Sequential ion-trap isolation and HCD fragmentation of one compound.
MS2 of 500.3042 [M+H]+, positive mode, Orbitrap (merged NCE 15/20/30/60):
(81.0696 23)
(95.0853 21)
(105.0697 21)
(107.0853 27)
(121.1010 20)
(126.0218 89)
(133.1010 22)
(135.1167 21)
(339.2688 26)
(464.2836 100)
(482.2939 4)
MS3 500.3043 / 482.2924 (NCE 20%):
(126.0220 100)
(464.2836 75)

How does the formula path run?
C26H46NO6S+, minus H2O gives C26H44NO5S+
From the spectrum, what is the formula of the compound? C26H45NO6S
Which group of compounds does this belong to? Steroids and steroid derivatives / Bile acids, alcohols and derivatives
Propose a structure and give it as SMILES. CC(CCC(=O)NCCS(=O)(=O)O)C1CCC2C3CCC4CC(O)CCC4(C)C3CC(O)C12C
What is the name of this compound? Taurodeoxycholic acid
